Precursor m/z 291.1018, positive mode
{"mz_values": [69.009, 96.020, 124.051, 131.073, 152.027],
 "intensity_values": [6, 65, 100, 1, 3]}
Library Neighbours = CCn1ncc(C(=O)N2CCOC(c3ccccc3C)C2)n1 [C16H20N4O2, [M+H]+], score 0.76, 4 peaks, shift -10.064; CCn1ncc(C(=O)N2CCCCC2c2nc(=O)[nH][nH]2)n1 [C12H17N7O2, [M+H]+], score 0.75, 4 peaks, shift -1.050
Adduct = [M+H]+
Candidate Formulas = C12H14N6OS (-1.6 ppm), C14H15ClN4O (+3.7 ppm), C9H15FN6O2S (-5.5 ppm), C13H16F2O5 (-7.1 ppm); 44 CHNOPSFCl formulas within 10 ppm
Formula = C14H15ClN4O
Fragments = 152.027 C8H7ClN+; 124.051 C5H6N3O+; 96.020 C3H2N3O+
Rdbe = 9
Groups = amide; benzene ring; aryl chloride
Smiles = CCn1ncc(C(=O)N2c3ccc(Cl)cc3CC2C)n1
Name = 5-chloro-1-(2-ethyl-2H-1,2,3-triazole-4-carbonyl)-2-methyl-2,3-dihydro-1H-indole
Instrument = Bruker timsTOF Pro 2
Collision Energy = 40 eV
